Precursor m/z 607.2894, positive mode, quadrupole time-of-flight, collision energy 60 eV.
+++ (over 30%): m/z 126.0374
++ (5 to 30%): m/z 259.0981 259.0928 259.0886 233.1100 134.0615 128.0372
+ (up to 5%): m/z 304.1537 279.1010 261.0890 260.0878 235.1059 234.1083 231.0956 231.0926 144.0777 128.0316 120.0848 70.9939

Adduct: [2M+H]+
Formula: C16H21N3OS
Smiles: C(=O)(NCC)c1ccc(NCc2csc(CC)n2)c(C)c1
